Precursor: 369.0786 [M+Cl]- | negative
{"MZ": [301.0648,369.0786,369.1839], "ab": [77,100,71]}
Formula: C15H18N4O3S
Fragments: 301.0648 C15H13N2O3S-
Smiles: CCn1cc(S(=O)(=O)N2CCCc3c(C(N)=O)cccc32)cn1
Instrument: Orbitrap ID-X
Collision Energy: NCE 15
